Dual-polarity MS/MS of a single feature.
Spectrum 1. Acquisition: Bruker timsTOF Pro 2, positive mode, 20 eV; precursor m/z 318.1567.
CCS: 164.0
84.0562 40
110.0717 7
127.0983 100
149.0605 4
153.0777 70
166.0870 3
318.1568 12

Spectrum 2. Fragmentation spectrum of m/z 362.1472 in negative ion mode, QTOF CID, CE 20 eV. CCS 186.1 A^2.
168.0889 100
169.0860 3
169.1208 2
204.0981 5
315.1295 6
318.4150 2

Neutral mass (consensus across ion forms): 317.1494 from 318.1567 as [M+H]+; 317.1490 from 362.1472 as [M+HCOO]-
1. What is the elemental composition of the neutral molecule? C15H19N5O3
2. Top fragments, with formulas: from the [M+H]+ precursor, 153.0777 C6H9N4O+, 149.0605 C9H9O2+, 127.0983 C5H11N4+, 110.0717 C5H8N3+, 84.0562 C3H6N3+
3. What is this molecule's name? 3-[2-(1,3-dioxaindan-5-yl)ethyl]-1-[1-(4-methyl-4H-1,2,4-triazol-3-yl)ethyl]urea
4. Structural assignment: CC(NC(=O)NCCc1ccc2c(c1)OCO2)c1nncn1C
